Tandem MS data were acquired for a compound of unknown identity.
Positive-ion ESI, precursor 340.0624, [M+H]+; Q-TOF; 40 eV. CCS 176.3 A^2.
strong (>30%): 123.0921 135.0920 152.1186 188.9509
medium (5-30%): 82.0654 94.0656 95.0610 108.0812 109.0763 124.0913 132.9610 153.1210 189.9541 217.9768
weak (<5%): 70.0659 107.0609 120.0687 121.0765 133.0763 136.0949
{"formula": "C15H15Cl2N3O2", "smiles": "Cn1cc(C2CCN(C(=O)c3c(O)cc(Cl)cc3Cl)C2)cn1"}
